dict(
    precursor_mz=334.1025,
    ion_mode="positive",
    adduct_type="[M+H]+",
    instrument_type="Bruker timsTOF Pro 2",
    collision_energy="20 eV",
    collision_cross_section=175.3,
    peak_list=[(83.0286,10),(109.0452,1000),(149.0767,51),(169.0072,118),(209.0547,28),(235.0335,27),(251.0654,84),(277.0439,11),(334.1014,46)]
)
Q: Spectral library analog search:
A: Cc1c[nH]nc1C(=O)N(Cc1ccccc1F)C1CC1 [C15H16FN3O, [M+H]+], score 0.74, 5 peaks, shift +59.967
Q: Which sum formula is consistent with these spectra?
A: C16H16FN3O2S
Q: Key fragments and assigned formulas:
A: 169.0072 C6H5N2O2S+; 149.0767 C10H10F+; 109.0452 C7H6F+
Q: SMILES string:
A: c1cc(F)ccc1CN(C(=O)c1csc(NC(C)=O)n1)C1CC1
